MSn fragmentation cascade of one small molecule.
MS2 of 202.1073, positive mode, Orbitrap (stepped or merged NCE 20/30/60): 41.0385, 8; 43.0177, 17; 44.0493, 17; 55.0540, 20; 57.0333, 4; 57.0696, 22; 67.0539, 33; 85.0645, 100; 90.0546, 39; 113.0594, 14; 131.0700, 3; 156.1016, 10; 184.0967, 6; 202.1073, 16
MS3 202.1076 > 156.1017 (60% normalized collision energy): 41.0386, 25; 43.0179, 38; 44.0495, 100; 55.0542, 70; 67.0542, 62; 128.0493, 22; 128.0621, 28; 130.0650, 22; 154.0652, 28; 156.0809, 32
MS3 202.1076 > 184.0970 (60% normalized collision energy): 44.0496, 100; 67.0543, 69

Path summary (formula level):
C9H16NO4+ -(CH2O2)-> C8H14NO2+
C9H16NO4+ -(H2O)-> C9H14NO3+
Adduct	[M+H]+
Formula	C9H15NO4
Smiles	C(=O)(O)C(C)NC(=O)C1CCOCC1
